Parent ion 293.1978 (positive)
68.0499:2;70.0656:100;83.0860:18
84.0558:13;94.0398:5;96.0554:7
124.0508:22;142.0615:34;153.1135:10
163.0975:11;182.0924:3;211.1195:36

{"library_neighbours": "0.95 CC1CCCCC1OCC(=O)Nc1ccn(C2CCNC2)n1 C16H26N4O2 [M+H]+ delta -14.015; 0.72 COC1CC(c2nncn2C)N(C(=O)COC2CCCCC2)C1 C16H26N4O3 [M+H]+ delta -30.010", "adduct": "[M+H]+", "candidate_formulas": "C15H24N4O2 (+2.0 ppm), C13H29N2O3P (-3.6 ppm), C15H32OS2 (+3.6 ppm), C10H25ClN8 (+5.0 ppm), C8H21FN10O (+7.3 ppm); 10 CHNOPSFCl formulas within 10 ppm", "formula": "C15H24N4O2", "fragments": "211.1195 C9H15N4O2+, 163.0975 C8H11N4+, 153.1135 C7H13N4+, 142.0615 C5H8N3O2+, 124.0508 C5H6N3O+, 84.0558 C3H6N3+, 83.0860 C6H11+, 70.0656 C4H8N+", "rdbe": "6", "smiles": "N(C(=O)COC1CCCCC1)c1ccn(C2CCNC2)n1", "instrument": "Bruker timsTOF Pro 2", "collision_energy": "40 eV", "ccs": "179.7"}
